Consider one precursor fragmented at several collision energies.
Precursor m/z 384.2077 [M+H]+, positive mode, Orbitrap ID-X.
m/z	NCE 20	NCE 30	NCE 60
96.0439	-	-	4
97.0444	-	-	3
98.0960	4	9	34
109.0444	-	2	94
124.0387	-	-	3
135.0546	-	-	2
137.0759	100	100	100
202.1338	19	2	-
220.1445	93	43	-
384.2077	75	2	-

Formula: C22H26FN3O2
Smiles: CC(C)(C(=O)N1CCC(CNC(=O)c2ccccn2)CC1)c1ccc(F)cc1
